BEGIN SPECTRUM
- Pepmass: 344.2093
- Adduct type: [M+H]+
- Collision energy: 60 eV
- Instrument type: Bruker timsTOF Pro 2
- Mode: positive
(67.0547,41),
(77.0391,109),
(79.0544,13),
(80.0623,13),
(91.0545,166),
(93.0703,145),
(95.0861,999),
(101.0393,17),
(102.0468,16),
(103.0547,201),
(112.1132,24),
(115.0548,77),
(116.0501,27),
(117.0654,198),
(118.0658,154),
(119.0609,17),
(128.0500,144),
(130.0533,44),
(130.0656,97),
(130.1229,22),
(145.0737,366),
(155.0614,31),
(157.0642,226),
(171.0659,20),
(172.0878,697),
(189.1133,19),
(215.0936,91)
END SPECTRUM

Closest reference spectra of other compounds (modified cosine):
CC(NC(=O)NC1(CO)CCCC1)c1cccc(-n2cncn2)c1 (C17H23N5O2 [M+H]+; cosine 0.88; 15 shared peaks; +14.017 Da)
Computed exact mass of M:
343.2008
Predicted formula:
C18H25N5O2
Q: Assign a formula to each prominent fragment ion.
172.0878 C10H10N3+; 128.0500 C9H6N+; 118.0658 C8H8N+; 117.0654 C4H9N2O2+; 103.0547 C8H7+; 95.0861 C7H11+; 93.0703 C7H9+; 91.0545 C7H7+
Loss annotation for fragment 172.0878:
C8H16N2O2
Peaks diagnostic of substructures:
91.0545 = benzyl/tropylium; 77.0391 = phenyl
Output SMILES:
CC(NC(=O)NC1CCCCC1CO)c1cccc(-n2cncn2)c1
Which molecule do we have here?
3-[2-(hydroxymethyl)cyclohexyl]-1-{1-[3-(1H-1,2,4-triazol-1-yl)phenyl]ethyl}urea
